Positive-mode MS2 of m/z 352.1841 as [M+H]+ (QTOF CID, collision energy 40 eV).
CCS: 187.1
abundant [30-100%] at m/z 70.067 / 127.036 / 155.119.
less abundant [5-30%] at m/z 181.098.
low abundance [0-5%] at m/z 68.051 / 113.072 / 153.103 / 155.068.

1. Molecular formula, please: C18H23F2N3O2
2. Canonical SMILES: CCC(NC(=O)N1CCCC1C(=O)NC1CC1)c1cc(F)ccc1F
